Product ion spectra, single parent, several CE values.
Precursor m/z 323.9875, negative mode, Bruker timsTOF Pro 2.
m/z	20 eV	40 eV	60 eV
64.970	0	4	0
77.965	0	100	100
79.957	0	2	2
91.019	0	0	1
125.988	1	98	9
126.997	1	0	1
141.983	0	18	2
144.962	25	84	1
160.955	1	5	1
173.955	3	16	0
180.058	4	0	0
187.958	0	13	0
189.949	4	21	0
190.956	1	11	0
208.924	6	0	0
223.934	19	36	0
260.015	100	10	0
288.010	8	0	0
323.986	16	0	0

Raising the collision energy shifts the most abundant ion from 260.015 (C10H11ClNO3S-) to 77.965 (NO2S-).
adduct	[M-H]-
formula	C11H13Cl2NO4S
smiles	CC(C)C(NS(=O)(=O)c1c(Cl)cccc1Cl)C(=O)O
